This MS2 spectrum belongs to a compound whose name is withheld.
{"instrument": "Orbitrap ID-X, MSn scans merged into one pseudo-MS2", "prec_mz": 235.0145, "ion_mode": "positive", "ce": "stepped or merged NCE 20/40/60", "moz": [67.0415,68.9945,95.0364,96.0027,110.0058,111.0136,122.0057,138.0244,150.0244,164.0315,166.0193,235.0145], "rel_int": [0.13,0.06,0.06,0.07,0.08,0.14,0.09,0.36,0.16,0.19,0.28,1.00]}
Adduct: [M+H]+
Precursor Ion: C8H6F3N2OS+
Formula: C8H5F3N2OS
Class: Organoheterocyclic compounds / Benzothiazoles
Groups: benzene ring; thiazole; trifluoromethyl
Smiles: Nc1nc2ccc(OC(F)(F)F)cc2s1
Name: riluzole
